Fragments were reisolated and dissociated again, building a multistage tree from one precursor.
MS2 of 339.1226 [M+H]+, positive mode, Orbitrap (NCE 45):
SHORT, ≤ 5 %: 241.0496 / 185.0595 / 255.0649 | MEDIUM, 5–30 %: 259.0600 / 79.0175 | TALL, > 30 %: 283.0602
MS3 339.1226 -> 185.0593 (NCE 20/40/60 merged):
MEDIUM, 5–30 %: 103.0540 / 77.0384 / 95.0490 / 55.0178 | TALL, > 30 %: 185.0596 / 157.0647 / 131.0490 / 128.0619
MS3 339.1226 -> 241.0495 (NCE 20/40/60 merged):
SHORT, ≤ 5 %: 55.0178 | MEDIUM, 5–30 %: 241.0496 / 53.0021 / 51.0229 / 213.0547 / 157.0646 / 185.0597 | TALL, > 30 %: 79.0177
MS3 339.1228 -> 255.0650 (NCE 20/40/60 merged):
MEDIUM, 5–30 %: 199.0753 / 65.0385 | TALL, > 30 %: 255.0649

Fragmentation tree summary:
C20H19O5+ -(C8H10O3)-> C12H9O2+
C20H19O5+ -(C6H10O)-> C14H9O4+
C20H19O5+ -(C5H8O)-> C15H11O4+
{"formula": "C20H18O5", "class": "Isoflavonoids", "np_class": "Shikimates and Phenylpropanoids; Isoflavonoids", "smiles": "CC(C)=CCc1c(O)cc(O)c2c(=O)c(-c3ccc(O)cc3)coc12", "name": "Lupiwighteone", "reported_from": "Glycyrrhiza uralensis, Vigna angularis and 6 more"}
